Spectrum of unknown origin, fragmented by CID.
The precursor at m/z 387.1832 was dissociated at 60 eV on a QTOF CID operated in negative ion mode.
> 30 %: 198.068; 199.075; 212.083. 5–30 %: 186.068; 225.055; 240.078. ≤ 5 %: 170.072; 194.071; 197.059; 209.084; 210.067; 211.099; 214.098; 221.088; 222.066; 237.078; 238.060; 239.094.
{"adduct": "[M-H]-", "fragments": "225.055 C12H7N3O2-; 212.083 C12H10N3O-; 198.068 C11H8N3O-", "formula": "C23H24N4O2", "rdbe": "14", "smiles": "C1c2ccccc2C(C)C1NC(=O)CCc1c(C)nc(-c2ccncc2)[nH]c1=O"}
